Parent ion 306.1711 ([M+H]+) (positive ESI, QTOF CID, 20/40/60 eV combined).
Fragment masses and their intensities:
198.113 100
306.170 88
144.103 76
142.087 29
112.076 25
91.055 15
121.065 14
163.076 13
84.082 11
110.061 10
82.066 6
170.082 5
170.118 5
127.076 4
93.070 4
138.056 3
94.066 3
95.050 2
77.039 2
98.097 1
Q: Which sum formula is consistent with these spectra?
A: C17H23NO4
Q: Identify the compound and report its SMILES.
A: COC(=O)C1CCN(C(=O)CCOc2ccc(C)cc2)CC1
